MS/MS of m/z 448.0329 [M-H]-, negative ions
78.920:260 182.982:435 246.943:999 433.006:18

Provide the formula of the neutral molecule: C19H20BrN3O3S. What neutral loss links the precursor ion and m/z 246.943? C11H11N3O. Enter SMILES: Cc1cc(S(=O)(=O)Nc2c(C)n(C)n(-c3ccccc3)c2=O)c(C)cc1Br. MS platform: Bruker timsTOF Pro 2. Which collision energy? 40 eV. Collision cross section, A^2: 196.4.
